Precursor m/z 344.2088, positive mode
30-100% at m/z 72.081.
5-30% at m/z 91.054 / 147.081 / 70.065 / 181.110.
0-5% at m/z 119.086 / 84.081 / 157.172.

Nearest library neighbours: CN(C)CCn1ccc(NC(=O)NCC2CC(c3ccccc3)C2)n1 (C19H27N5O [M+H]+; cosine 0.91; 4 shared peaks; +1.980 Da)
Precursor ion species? [M+H]+
Calculate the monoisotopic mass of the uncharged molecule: 343.2008
Which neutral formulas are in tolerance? C15H26FN5O3 (-1.3 ppm), C18H25N5O2 (+2.0 ppm), C13H25F4N5O (+5.8 ppm); 29 CHNOPSFCl formulas within 10 ppm
Formula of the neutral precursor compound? C18H25N5O2
SMILES: CC(NC(=O)Nc1ccn(CCN(C)C)n1)C1COc2ccccc21
MS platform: Bruker timsTOF Pro 2
CE: 40 eV
Collision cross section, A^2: 181.5
